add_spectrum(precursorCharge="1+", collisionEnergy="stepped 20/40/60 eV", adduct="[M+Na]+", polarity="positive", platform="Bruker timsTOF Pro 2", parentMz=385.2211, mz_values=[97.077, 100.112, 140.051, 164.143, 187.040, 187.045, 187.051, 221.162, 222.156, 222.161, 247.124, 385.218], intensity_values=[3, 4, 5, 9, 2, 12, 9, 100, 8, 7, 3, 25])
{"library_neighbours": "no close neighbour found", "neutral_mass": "362.2318", "formula": "C19H30N4O3", "fragments": "222.161 C12H20N3O+; 222.156 C10H21N3NaO+; 221.162 C11H22N2NaO+; 187.051 C10H7N2O2+; 164.143 C11H18N+; 100.112 C6H14N+", "smiles": "CCn1cccc(NC(=O)NC2CCN(C3CCCCC3O)CC2)c1=O"}
